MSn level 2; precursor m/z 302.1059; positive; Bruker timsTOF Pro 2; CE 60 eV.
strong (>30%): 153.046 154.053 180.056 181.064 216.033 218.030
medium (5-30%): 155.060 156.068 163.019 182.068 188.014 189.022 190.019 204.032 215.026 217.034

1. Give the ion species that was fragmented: [M+H]+
2. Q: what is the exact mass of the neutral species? 301.0982
3. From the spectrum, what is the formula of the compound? C16H16ClN3O
4. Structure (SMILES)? CC1(C)CN(c2c(C#N)cnc3c(Cl)cccc23)CC1O
